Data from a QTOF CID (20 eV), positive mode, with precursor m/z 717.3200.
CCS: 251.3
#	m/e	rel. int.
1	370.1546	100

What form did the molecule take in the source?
[2M+Na]+
Which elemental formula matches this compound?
C18H22FN3O3
